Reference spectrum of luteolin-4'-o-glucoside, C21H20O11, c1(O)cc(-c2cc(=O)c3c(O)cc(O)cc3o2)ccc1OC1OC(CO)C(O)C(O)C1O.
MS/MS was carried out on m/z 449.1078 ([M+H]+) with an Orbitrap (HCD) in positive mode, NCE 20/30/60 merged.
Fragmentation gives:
135.0441(0.022),153.0181(0.076),287.0556(1.000),449.1083(0.209)
